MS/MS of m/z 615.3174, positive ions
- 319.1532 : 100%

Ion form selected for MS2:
[2M+Na]+
Anyone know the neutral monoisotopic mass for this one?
296.1637
Molecular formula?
C17H20N4O
Elemental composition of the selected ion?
C34H40N8NaO2+
Which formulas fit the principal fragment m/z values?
319.1532 C17H20N4NaO+
MS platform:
Bruker timsTOF Pro 2
Which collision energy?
20 eV
CCS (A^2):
268.7
